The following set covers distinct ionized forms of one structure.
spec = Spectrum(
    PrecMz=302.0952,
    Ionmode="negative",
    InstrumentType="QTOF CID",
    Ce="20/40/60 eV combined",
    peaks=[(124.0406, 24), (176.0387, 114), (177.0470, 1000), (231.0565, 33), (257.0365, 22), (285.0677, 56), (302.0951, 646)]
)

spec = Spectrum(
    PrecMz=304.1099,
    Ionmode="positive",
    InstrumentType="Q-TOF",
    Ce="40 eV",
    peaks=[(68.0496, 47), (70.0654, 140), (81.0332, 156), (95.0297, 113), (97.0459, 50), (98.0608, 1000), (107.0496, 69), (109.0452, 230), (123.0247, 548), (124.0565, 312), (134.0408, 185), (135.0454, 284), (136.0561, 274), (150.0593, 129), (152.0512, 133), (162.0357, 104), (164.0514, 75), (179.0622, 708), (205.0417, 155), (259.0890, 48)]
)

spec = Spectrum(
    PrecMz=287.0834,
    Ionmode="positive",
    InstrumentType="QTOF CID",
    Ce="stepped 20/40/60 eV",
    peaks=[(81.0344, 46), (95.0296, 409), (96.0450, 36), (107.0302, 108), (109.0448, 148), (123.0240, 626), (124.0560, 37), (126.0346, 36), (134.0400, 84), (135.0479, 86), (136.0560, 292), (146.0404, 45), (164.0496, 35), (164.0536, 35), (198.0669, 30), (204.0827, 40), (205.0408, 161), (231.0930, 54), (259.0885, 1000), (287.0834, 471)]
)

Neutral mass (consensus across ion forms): 303.1025 from 302.0952 as [M-H]-, 303.1026 from 304.1099 as [M+H]+, 303.1027 from 287.0834 as [M+H-NH3]+
Formula	C15H14FN3O3
Fragments	from the [M+H-NH3]+ precursor, 259.0885 C14H12FN2O2+; 205.0408 C10H6FN2O2+; 136.0560 C8H7FN+; 109.0448 C7H6F+; 95.0296 C6H4F+
Smiles	NC(=O)C1CCC1C(=O)Nc1cc(-c2cccc(F)c2)on1
Name	N1-[5-(3-fluorophenyl)-1,2-oxazol-3-yl]cyclobutane-1,2-dicarboxamide
